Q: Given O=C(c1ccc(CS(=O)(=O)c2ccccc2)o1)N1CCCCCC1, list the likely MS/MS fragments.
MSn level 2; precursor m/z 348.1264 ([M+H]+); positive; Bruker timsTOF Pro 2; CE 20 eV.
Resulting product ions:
++ (5-30%) at m/z 81.034 [C5H5O+]	178.123 [C11H16NO+].
+++ (>30%) at m/z 206.118 [C12H16NO2+]	348.128 [C18H22NO4S+].
Collision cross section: 182.3
